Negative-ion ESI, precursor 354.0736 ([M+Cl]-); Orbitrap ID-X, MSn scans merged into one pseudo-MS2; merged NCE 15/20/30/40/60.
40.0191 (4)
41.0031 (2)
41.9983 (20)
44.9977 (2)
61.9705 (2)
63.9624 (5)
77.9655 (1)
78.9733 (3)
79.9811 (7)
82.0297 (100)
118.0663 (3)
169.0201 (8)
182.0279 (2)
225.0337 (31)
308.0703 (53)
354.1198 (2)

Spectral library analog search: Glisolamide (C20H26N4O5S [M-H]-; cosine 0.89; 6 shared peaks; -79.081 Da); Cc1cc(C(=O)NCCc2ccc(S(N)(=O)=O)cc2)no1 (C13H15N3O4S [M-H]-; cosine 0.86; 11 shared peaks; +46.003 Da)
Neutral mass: 319.1042
Molecular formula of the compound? C17H18FNO2S
Formula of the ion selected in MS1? C17H18ClFNO2S-
Which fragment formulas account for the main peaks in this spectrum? 118.0663 C8H8N-, 41.9983 CNO-, 40.0191 C2H2N-
